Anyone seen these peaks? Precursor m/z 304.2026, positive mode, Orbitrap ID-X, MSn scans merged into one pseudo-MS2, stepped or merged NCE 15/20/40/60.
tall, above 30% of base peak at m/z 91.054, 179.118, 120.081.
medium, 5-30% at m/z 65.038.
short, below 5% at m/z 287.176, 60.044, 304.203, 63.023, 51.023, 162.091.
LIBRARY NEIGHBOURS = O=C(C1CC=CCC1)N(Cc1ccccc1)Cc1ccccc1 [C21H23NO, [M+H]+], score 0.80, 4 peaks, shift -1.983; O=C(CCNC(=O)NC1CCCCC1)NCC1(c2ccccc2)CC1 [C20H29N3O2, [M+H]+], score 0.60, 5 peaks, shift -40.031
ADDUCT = [M+H]+
FORMULA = C17H25N3O2
NEUTRAL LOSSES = H3N (ammonia) to 287.176
DIAGNOSTIC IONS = 91.054 = benzyl/tropylium
SMILES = NC(=O)CCN(Cc1ccccc1)C(=O)NC1CCCCC1
NAME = 3-{benzyl[(cyclohexylamino)carbonyl]amino}propanamide
